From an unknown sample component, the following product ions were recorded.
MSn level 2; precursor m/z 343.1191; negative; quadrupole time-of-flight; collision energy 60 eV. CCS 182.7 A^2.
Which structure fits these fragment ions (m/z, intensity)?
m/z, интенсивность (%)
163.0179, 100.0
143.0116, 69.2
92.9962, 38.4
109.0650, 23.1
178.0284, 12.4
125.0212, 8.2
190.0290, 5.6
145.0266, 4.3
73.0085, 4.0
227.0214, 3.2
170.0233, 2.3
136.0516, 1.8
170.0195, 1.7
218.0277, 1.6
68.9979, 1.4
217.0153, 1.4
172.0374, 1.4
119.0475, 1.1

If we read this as [M-H]-, the neutral should be 343.1191 + 1.0073 = 344.1264 Da.
Accurate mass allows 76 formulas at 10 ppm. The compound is C15H16F4N4O (+1.0 ppm, 8 rings plus double bonds).
Given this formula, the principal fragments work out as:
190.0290 C8H4F4N-, loss of C7H11N3O
178.0284 C7H4F4N-, loss of C8H11N3O
163.0179 C7H3F4-, loss of C8H12N4O
145.0266 C7H4F3-, loss of C8H11FN4O
143.0116 C7H2F3-, loss of C8H13FN4O
125.0212 C7H3F2-, loss of C8H12F2N4O
73.0085 C6H-, loss of C9H14F4N4O
Fragmentation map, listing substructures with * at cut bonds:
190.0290 *CNc1ccc(F)c(C(F)(F)F)c1
178.0284 *Nc1ccc(F)c(C(F)(F)F)c1
163.0179 *c1ccc(F)c(C(F)(F)F)c1
We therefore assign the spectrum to Cc1nn(C)c(C)c1NC(=O)CNc1ccc(F)c(C(F)(F)F)c1, a compound of formula C15H16F4N4O.
